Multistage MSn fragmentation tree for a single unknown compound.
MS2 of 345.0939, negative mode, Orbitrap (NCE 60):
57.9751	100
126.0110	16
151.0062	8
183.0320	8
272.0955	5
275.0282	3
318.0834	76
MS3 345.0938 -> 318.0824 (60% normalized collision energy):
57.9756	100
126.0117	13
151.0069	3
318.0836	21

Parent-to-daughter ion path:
C17H18ClN4S- -(CHN)-> C16H17ClN3S-
In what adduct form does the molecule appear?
[M-H]-
Identify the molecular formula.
C17H19ClN4S
Elucidated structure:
CC1CCC2(CC1)C(Nc1cccc(Cl)c1)=NC(=S)N2CC#N
